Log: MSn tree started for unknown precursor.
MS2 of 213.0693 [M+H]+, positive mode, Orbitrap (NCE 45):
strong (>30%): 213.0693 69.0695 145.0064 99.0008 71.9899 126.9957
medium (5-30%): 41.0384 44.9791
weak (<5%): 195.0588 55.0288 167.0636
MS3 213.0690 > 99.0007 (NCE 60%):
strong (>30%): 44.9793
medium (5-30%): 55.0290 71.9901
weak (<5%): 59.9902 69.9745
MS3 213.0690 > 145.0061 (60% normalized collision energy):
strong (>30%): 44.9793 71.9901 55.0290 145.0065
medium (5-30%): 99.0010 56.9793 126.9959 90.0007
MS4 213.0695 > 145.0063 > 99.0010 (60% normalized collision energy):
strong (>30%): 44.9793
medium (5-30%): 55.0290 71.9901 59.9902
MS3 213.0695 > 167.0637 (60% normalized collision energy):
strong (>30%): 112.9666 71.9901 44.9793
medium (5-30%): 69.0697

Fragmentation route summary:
C9H13N2O2S+ -(C6H10O2)-> C3H3N2S+
C9H13N2O2S+ -(C5H8)-> C4H5N2O2S+ -(CH2O2)-> C3H3N2S+
C9H13N2O2S+ -(CH2O2)-> C8H11N2S+
{"formula": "C9H12N2O2S", "smiles": "O=C(O)c1csc(NC2CCCC2)n1"}
